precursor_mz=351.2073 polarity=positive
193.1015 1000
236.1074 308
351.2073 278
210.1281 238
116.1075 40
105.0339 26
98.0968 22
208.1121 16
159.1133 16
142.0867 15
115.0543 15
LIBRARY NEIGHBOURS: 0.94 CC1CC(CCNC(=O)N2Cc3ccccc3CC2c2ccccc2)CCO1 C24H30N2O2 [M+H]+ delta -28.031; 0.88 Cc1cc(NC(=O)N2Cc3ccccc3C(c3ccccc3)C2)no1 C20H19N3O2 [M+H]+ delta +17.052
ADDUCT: [M+H]+
CANDIDATE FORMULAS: C14H28ClFN6O (+0.9 ppm), C22H26N2O2 (+1.7 ppm), C16H31ClN2O4 (+8.0 ppm); 35 CHNOPSFCl formulas within 10 ppm
FORMULA: C22H26N2O2
GROUPS: urea; benzene ring
SMILES: O=C(NCCC1CCOC1)N1Cc2ccccc2CC1c1ccccc1
INSTRUMENT: Bruker timsTOF Pro 2
COLLISION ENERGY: 20 eV
CCS: 183.3
